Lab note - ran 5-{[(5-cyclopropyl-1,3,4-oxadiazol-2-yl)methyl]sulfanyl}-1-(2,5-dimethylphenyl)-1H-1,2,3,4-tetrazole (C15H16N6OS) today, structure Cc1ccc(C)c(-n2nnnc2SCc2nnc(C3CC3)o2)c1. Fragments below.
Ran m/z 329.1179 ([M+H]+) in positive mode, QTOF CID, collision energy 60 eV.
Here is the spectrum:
strong (>30%): 69.034 84.045 91.054 118.066 131.061 145.077 163.033
medium (5-30%): 68.050 77.038 120.081 130.065 177.049
Collision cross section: 179.7
